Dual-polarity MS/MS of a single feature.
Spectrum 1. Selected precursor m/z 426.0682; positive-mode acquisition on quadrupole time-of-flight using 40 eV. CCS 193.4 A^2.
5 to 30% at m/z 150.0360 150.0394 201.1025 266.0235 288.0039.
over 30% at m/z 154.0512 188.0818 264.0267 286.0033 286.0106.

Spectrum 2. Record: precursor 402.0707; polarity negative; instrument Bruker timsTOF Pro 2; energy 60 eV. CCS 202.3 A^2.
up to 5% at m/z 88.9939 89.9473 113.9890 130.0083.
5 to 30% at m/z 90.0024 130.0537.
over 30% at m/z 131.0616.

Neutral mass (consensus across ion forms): 403.0790 from 426.0682 as [M+Na]+; 403.0780 from 402.0707 as [M-H]-
1. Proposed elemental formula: C17H17N5O3S2
2. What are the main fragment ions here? from the [M-H]- precursor, 90.0024 C2H4NOS-
3. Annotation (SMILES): Cc1ccc(Nc2nnc(SCC(=O)NC(=O)NCc3ccco3)s2)cc1
4. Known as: 1-[(furan-2-yl)methyl]-3-[2-({5-[(4-methylphenyl)amino]-1,3,4-thiadiazol-2-yl}sulfanyl)acetyl]urea
